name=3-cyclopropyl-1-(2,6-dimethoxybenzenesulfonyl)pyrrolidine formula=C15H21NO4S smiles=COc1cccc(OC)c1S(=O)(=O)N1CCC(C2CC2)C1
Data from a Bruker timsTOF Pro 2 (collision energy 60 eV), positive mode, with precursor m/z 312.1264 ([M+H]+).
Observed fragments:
| m/z | rel. int. |
|---|---|
| 77.040 | 68 |
| 79.019 | 3 |
| 79.055 | 4 |
| 82.066 | 5 |
| 85.012 | 9 |
| 91.055 | 3 |
| 92.027 | 53 |
| 94.043 | 10 |
| 95.014 | 8 |
| 107.014 | 100 |
| 107.050 | 5 |
| 109.066 | 3 |
| 110.037 | 8 |
| 110.097 | 2 |
| 113.006 | 4 |
| 121.029 | 4 |
| 122.037 | 19 |
| 125.061 | 4 |
Collision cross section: 167.5
